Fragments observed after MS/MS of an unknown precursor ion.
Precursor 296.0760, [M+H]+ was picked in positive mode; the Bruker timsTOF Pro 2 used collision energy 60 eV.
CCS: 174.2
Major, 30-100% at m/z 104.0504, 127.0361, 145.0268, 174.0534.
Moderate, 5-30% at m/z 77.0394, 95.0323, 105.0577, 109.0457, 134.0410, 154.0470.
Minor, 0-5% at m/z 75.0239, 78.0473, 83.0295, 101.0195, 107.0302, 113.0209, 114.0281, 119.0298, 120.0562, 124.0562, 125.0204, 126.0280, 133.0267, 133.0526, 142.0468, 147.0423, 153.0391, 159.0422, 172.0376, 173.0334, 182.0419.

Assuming [M+H]+, subtracting the adduct gives 296.0760 - 1.0073 = 295.0687 Da for the neutral.
formula_candidates=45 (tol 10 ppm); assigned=C12H8F3N5O; error=+2.1 ppm; rdbe=10
Peak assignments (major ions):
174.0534 C8H7F3N+, loss of C4H2N4O
147.0423 C7H6F3+, loss of C5H3N5O
145.0268 C7H4F3+, loss of C5H5N5O
142.0468 C7H6F2N+, loss of C5H3FN4O
Identified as N#Cc1nncn1CC(=O)Nc1ccc(C(F)(F)F)cc1 (molecular formula C12H8F3N5O).
